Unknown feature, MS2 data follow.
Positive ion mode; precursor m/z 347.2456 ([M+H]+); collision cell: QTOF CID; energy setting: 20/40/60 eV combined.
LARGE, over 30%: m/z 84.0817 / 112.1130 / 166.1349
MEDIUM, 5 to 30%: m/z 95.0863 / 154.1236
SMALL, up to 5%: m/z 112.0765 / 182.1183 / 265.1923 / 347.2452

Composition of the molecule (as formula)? C19H30N4O2. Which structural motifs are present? amide, pyrrolidine, pyrazole. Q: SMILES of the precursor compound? CC(=O)NC1(C(=O)N2CCCC2Cn2cc(C)cn2)CCC(C)CC1.
